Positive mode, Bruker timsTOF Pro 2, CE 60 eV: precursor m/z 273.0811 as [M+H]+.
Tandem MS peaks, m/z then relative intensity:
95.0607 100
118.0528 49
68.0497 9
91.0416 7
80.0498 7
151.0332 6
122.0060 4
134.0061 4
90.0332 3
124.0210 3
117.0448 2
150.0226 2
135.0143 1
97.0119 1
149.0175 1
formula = C13H12N4OS
groups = amide, benzene ring, pyrazole
smiles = Cn1cc(CC(=O)Nc2ccc3sncc3c2)cn1
